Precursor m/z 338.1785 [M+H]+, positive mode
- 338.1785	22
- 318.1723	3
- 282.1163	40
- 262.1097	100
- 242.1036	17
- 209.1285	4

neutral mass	337.1714
candidate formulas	C18H27NO3S (+0.2 ppm), C16H21F2N5O (-0.6 ppm), C16H29F2NS2 (+0.8 ppm), C15H25F2NO5 (+3.4 ppm); 15 CHNOPSFCl formulas within 5 ppm
formula	C16H21F2N5O
fragments	318.1723 C16H21FN5O+; 282.1163 C12H14F2N5O+; 262.1097 C12H13FN5O+; 242.1036 C12H12N5O+
neutral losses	FH (hydrogen fluoride) to 318.1723, C4H8 (butene) to 282.1163
groups	amide; pyrazole
smiles	Cc1[nH]nc(C(F)F)c1NC(=O)c1cc(C2CC2)n(C(C)(C)C)n1
instrument	Orbitrap ID-X
collision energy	NCE 15%
